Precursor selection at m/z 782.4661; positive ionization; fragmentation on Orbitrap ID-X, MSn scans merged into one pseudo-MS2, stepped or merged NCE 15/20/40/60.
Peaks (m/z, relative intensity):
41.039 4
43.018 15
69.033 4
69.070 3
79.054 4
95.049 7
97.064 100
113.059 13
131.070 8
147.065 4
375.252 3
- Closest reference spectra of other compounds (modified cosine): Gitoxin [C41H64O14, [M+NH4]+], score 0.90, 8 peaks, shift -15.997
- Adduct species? [M+NH4]+
- Formula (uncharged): C41H64O13
- Assign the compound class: Steroid lactones
- Predicted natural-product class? Terpenoids / Steroids / Cardenolides
- Putative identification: digitoxin
- Structure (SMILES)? CC1OC(OC2C(O)CC(OC3C(O)CC(OC4CCC5(C)C(CCC6C5CCC5(C)C(C7=CC(=O)OC7)CCC65O)C4)OC3C)OC2C)CC(O)C1O
- From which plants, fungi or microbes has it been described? Digitalis lanata, Digitalis purpurea, Digitalis obscura, among others
